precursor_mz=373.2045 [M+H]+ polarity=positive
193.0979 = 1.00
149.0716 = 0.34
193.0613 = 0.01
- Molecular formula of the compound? C20H25FN4O2
- Looking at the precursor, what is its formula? C20H26FN4O2+
- Structure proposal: CC1Cc2c(C(=O)N3CCC(c4ccc(F)cn4)CC3)nn(C)c2C(C)O1
- Instrument: Bruker timsTOF Pro 2
- Energy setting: 40 eV
- Collision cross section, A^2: 191.7
